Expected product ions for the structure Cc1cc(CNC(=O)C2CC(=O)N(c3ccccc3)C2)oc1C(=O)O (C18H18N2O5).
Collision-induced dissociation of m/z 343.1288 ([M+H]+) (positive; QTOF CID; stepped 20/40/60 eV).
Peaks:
Abundant [over 30%]: 95.050 [C6H7O+] 106.066 [C7H8N+] 139.040 [C7H7O3+] 325.118 [C18H17N2O4+] | Less abundant [5 to 30%]: 93.034 [C6H5O+] 111.045 [C6H7O2+] 160.076 [C10H10NO+] 186.056 [C11H8NO2+] 299.140 [C17H19N2O3+] 343.129 [C18H19N2O5+] | Low abundance [up to 5%]: 77.039 [C6H5+] 83.050 [C5H7O+] 198.092 226.086
